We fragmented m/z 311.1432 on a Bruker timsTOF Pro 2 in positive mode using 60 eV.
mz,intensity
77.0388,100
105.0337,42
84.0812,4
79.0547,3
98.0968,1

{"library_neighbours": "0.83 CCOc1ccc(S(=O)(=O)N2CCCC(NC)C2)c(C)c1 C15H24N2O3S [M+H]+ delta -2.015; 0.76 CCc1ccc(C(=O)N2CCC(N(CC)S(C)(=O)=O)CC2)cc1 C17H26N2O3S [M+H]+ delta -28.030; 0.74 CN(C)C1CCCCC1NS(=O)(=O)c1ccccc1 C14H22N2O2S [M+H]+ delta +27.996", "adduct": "[M+H]+", "candidate_formulas": "C15H22N2O3S (+2.6 ppm), C13H24FO5P (+4.5 ppm), C18H18F4 (+4.7 ppm), C10H23ClN6OS (+5.4 ppm); 36 CHNOPSFCl formulas within 10 ppm", "formula": "C15H22N2O3S", "precursor_ion": "C15H23N2O3S+", "diagnostic_ions": "105.0337 = benzoyl; 84.0812 = tetrahydropyridinium (piperidine type); 77.0388 = phenyl", "rdbe": "6", "smiles": "CCS(=O)(=O)N1CCCCC1CNC(=O)c1ccccc1", "name": "N-{[1-(ethanesulfonyl)piperidin-2-yl]methyl}benzamide"}
